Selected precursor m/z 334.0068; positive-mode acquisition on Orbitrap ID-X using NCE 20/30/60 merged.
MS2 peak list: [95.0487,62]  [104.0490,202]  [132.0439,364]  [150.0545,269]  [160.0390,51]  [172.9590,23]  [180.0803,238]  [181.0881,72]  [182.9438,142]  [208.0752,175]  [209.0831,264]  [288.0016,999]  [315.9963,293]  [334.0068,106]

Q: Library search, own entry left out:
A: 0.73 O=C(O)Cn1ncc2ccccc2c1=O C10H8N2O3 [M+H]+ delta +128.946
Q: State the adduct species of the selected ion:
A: [M+H]+
Q: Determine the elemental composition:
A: C15H12BrNO3
Q: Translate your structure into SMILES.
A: Nc1c(CC(=O)O)cccc1C(=O)c1ccc(Br)cc1
Q: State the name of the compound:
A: Bromfenac
